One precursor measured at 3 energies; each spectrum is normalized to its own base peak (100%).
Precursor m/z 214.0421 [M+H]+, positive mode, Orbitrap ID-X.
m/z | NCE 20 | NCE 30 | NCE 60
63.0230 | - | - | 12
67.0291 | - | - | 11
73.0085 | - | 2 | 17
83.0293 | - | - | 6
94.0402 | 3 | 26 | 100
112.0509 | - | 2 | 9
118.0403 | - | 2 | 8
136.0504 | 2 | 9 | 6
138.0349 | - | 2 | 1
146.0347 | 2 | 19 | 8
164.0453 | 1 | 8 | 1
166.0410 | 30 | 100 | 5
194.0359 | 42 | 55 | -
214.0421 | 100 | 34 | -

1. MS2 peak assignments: 194.0359 C8H5FN3O2+, 166.0410 C7H5FN3O+, 146.0347 C7H4N3O+
2. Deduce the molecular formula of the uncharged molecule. C8H5F2N3O2
3. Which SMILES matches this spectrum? O=C(O)c1cnc2ccnn2c1C(F)F
